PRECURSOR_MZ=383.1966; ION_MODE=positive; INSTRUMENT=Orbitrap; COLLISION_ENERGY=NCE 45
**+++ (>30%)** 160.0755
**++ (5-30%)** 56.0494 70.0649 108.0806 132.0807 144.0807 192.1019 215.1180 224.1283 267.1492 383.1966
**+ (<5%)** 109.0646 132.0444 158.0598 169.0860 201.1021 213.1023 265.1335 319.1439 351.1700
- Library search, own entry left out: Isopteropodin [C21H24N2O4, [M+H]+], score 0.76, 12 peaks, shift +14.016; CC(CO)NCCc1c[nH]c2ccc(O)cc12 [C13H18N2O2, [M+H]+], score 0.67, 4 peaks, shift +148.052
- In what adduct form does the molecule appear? [M+H]+
- Formulas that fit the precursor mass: C22H26N2O4 (+0.2 ppm), C14H28ClFN6O3 (-0.6 ppm), C18H30F3O3P (+2.2 ppm), C17H26F4N2O3 (+3.6 ppm), C25H25F3 (-4.0 ppm); 35 CHNOPSFCl formulas within 5 ppm
- Neutral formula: C22H26N2O4
- Which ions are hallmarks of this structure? 70.0649 = pyrrolinium (proline/pyrrolidine immonium)
- What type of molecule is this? Organoheterocyclic compounds / Indolizidines
- NPClassifier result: Alkaloids / Tryptophan alkaloids / Simple oxindole alkaloids
- Please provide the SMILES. C=CC1CN2CCC3(C(=O)Nc4ccccc43)C2CC1C(=COC)C(=O)OC
- Where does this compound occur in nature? Uncaria rhynchophylla, Uncaria sinensis, Mitragyna speciosa, Uncaria longiflora, among others
